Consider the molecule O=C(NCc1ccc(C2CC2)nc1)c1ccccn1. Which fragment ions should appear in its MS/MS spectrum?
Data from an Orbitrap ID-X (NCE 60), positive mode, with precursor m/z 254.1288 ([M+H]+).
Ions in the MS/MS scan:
strong (>30%): 131.073 [C9H9N+] 132.080 [C9H10N+] 175.087 [C10H11N2O+]
medium (5-30%): 80.049 [C5H6N+] 96.044 105.070 117.057 [C8H7N+] 133.088 [C9H11N+]
